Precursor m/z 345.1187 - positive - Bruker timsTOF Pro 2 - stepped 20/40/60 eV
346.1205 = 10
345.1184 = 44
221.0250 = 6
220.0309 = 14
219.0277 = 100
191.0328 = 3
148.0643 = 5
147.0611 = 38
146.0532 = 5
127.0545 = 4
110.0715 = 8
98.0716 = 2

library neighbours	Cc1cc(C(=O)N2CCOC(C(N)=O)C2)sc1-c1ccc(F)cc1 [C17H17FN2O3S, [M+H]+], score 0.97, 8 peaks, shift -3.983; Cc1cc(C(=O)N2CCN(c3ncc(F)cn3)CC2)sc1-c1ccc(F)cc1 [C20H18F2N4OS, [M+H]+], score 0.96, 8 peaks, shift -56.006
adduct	[M+H]+
candidate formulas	C17H17FN4OS (+2.1 ppm), C15H22FN2O2PS (-2.7 ppm), C20H16N4S (+5.4 ppm), C12H24O9S (-7.8 ppm), C10H22FN4O4PS (+9.0 ppm); 80 CHNOPSFCl formulas within 10 ppm
formula	C17H17FN4OS
precursor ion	C17H18FN4OS+
groups	amide; benzene ring; thiophene; aryl fluoride
smiles	Cc1sc(C(=O)NCc2nnc(C)n2C)cc1-c1ccc(F)cc1
